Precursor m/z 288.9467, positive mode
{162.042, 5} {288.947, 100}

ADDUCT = [M+H]+
NEUTRAL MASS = 287.9396
FORMULA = C8H5IN2O2
FRAGMENTS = 162.042 C8H6N2O2+
NEUTRAL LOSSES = I (an iodine radical) to 162.042
SMILES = O=C(O)c1cnc2c(I)c[nH]c2c1
INSTRUMENT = Orbitrap ID-X
COLLISION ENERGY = NCE 20
